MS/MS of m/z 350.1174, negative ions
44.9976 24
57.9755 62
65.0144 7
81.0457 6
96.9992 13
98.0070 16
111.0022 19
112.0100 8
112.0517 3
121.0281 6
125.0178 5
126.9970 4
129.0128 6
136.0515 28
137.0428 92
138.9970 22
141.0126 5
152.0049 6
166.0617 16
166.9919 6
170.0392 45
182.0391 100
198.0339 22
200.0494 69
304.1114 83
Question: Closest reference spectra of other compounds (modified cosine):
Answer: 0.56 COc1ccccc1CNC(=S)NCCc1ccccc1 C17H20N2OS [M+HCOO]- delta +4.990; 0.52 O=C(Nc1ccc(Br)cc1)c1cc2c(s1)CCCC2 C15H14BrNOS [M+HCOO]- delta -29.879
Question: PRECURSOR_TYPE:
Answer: [M+HCOO]-
Question: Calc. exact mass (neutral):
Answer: 305.1198
Question: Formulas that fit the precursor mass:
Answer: C15H19N3O2S (-2.0 ppm), C13H13F2N7 (-2.8 ppm), C15H16F5N (-3.6 ppm); 21 CHNOPSFCl formulas within 5 ppm
Question: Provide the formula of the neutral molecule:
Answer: C15H19N3O2S
Question: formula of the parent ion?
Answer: C16H20N3O4S-
Question: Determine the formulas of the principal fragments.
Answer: 304.1114 C15H18N3O2S-; 200.0494 C7H10N3O2S-; 198.0339 C7H8N3O2S-; 182.0391 C7H8N3OS-; 170.0392 C6H8N3OS-; 138.9970 C5H3N2OS-; 137.0428 C8H9S-; 136.0515 C6H6N3O-
Question: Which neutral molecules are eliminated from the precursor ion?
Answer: CH2O2 (formic acid from the adduct) to 304.1114
Question: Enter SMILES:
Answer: CNC(=O)Cn1c(CO)cnc1SCc1ccccc1C
Question: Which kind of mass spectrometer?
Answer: Orbitrap ID-X, MSn scans merged into one pseudo-MS2
Question: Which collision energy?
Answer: merged NCE 15/20/40/60
